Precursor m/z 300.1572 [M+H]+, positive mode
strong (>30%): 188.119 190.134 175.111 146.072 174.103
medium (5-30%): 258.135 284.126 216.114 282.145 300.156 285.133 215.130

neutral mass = 299.1495
formula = C14H17N7O
fragments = 190.134 C11H16N3+, 188.119 C11H14N3+, 146.072 C8H8N3+
groups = amide, pyridine, pyrazole
smiles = O=C(Nc1nnc[nH]1)c1cc(C(C)C)nc2c1c(C)nn2C
instrument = Bruker timsTOF Pro 2
collision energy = 40 eV
ccs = 173.7
